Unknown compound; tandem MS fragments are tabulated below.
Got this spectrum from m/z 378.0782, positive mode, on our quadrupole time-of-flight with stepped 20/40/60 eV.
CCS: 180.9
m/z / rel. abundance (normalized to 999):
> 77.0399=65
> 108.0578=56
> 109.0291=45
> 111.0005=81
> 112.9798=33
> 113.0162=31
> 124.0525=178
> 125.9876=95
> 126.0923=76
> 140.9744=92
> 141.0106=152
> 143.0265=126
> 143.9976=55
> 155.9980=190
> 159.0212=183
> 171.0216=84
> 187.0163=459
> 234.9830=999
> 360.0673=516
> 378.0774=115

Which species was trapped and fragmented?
[M+H]+
Neutral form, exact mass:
377.0700
Ion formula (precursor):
C15H21ClNO6S+
Note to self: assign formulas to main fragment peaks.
360.0673 C15H19ClNO5S+; 234.9830 C8H8ClO4S+; 159.0212 C7H8ClO2+
Assign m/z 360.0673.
C15H19ClNO5S+
From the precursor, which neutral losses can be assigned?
H2O (water) to 360.0673
Do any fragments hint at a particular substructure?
77.0399 = phenyl
What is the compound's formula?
C15H20ClNO6S
Rings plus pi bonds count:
6
Can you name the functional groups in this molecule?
carboxylic acid, methoxy, sulfonamide, benzene ring, piperidine, aryl chloride
State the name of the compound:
2-[1-(5-chloro-2,4-dimethoxybenzenesulfonyl)piperidin-3-yl]acetic acid
Inferred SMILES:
c1c(Cl)c(OC)cc(OC)c1S(=O)(=O)N1CCCC(CC(=O)O)C1
